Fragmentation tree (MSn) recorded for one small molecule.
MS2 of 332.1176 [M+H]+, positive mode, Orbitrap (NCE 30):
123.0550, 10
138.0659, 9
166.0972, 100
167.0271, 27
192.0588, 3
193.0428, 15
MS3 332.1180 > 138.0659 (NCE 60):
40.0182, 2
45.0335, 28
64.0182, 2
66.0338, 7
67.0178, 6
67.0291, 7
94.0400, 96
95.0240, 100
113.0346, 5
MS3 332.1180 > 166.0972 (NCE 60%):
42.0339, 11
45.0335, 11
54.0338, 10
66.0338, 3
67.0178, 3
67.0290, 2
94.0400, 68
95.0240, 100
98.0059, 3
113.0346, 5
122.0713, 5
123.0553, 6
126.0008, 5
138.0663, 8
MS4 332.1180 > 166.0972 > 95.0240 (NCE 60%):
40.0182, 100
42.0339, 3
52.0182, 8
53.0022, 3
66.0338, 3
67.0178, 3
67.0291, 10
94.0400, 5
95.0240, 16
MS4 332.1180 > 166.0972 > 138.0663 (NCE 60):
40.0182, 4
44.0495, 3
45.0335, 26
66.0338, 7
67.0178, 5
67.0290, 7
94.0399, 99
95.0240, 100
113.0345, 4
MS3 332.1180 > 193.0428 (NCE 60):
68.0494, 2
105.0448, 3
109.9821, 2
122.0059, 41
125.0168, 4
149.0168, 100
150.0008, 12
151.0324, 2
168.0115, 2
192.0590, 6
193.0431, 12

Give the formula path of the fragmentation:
C15H18N5O2S+ -(C9H10N2OS)-> C6H8N3O+
C15H18N5O2S+ -(C7H6N2OS)-> C8H12N3O+ -(C4H9N)-> C4H3N2O+
C15H18N5O2S+ -(C7H6N2OS)-> C8H12N3O+ -(C2H4)-> C6H8N3O+
C15H18N5O2S+ -(C6H9N3O)-> C9H9N2OS+
Candidate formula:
C15H17N5O2S
Proposed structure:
CCn1nccc1C(=O)NCCn1c(C)nc2sccc2c1=O
